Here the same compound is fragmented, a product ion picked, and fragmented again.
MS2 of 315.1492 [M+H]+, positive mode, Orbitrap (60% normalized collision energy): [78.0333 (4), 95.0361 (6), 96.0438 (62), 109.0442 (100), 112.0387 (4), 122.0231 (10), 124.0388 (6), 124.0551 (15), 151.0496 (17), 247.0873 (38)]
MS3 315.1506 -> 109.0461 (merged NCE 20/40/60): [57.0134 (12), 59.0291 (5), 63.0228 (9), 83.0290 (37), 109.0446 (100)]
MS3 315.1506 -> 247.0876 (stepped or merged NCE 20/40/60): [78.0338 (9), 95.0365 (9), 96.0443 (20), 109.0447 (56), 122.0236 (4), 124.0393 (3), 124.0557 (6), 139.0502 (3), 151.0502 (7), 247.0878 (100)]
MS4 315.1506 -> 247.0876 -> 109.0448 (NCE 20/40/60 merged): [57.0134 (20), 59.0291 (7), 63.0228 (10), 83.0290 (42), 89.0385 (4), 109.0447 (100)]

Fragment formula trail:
C18H20FN2O2+ -(C5H8)-> C13H12FN2O2+ -(C6H6N2O2)-> C7H6F+
Formula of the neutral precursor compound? C18H19FN2O2. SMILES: O=C(NCc1ccc(F)cc1)c1ccnc(OC2CCCC2)c1. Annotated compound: 2-(cyclopentyloxy)-N-(4-fluorobenzyl)isonicotinamide.
